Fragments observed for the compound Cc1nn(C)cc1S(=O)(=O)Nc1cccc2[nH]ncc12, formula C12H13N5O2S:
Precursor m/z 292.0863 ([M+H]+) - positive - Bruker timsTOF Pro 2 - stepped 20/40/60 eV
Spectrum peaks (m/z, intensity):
- big peaks (30-100%): 133.0639 292.0868
- mid-size peaks (5-30%): 79.0417 105.0450 106.0527 116.0370 132.0560
- small peaks (0-5%): 96.0679 97.0752 159.0227
Ion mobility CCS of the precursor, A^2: 166.7
